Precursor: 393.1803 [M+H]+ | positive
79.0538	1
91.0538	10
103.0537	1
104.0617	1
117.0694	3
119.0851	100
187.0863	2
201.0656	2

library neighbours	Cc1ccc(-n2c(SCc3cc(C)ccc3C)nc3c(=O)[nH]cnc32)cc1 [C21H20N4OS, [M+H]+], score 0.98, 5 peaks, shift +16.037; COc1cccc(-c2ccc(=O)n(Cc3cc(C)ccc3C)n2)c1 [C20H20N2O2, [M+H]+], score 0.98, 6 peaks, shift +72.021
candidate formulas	C21H26F2N2OS (-0.9 ppm), C23H24N2O4 (-1.5 ppm), C15H29Cl2F3N4 (+2.3 ppm), C14H23F3N8S (+3.0 ppm); 50 CHNOPSFCl formulas within 5 ppm
formula	C23H24N2O4
fragments	119.0851 C9H11+, 117.0694 C9H9+, 91.0538 C7H7+
smiles	CCOC(=O)c1nn(-c2ccccc2C)c(=O)cc1OCc1cc(C)ccc1C
instrument	Orbitrap ID-X
collision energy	NCE 60
